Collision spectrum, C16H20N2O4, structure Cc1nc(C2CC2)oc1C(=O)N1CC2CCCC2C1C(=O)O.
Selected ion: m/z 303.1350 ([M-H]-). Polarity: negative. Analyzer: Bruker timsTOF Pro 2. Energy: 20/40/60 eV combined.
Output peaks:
# S [over 30%]
108.0460, 122.0609, 259.1456, 303.1355
# M [5 to 30%]
136.0766, 150.0560
# W [up to 5%]
81.0351, 192.1032
